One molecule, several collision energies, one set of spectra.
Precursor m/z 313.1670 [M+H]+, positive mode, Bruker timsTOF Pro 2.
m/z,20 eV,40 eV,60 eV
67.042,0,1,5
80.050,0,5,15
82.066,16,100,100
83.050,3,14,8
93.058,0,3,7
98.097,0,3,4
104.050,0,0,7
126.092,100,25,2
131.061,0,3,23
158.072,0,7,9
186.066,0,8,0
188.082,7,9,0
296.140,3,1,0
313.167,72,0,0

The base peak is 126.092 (C7H12NO+) when the collision energy is low and 82.066 (C5H8N+) when it is high.
FRAGMENTS: 126.092 C7H12NO+, 83.050 C5H7O+, 82.066 C5H8N+, 80.050 C5H6N+
FORMULA: C17H20N4O2
SMILES: O=C(CC1CCNCC1)Nc1ccc(Oc2cnccn2)cc1
